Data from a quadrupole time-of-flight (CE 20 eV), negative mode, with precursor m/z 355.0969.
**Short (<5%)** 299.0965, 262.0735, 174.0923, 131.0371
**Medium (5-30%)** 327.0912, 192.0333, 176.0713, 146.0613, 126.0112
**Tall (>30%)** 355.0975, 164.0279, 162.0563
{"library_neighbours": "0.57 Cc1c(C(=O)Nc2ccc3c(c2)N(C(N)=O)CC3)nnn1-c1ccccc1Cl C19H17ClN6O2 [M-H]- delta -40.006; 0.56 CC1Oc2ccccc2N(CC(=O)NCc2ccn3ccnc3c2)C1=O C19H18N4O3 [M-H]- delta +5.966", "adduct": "[M-H]-", "neutral_mass": "356.1040", "candidate_formulas": "C18H17ClN4O2 (+0.5 ppm), C17H22Cl2N2O2 (-4.7 ppm), C14H25ClO6S (-5.2 ppm), C10H21ClF4N4OS (-5.3 ppm), C16H16ClF3N4 (+7.4 ppm); 110 CHNOPSFCl formulas within 10 ppm", "formula": "C18H17ClN4O2", "smiles": "CCc1ccc(O)c(NC(=O)c2nnn(-c3ccccc3Cl)c2C)c1"}
